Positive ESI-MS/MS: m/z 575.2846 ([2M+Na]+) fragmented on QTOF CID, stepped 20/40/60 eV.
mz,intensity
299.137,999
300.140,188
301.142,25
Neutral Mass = 276.1474
Formula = C15H20N2O3
Fragments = 299.137 C15H20N2NaO3+
